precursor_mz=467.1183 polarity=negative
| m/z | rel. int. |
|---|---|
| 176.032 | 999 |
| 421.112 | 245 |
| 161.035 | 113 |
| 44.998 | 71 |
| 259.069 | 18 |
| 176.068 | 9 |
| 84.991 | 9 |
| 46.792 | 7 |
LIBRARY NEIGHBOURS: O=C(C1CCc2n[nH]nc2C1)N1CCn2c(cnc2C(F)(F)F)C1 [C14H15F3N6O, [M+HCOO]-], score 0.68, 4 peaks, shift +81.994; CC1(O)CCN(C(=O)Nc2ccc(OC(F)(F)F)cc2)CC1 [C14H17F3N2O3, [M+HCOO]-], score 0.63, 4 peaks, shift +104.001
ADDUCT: [M+HCOO]-
CANDIDATE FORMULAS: C19H17F3N4O4 (-0.2 ppm), C15H22ClF2N6O2P (+0.6 ppm), C17H22N6O3S2 (+1.5 ppm), C14H18ClF3N8O2 (+1.8 ppm); 121 CHNOPSFCl formulas within 5 ppm
FORMULA: C19H17F3N4O4
PRECURSOR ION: C20H18F3N4O6-
FRAGMENTS: 421.112 C19H16F3N4O4-
SMILES: O=C(NCCCn1nc(-c2ccco2)ccc1=O)Nc1ccc(OC(F)(F)F)cc1
INSTRUMENT: Orbitrap ID-X
COLLISION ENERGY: NCE 20%
